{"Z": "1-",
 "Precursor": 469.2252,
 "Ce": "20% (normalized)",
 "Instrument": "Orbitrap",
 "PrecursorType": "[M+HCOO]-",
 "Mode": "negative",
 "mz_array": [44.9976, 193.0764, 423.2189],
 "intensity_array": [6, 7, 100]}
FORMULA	C27H28N4O
GROUPS	amide; secondary amine; benzene ring; piperidine; imidazole
SMILES	O=C(NCc1ccccc1)C(C1CCNCC1)n1c(-c2ccccc2)nc2ccccc21
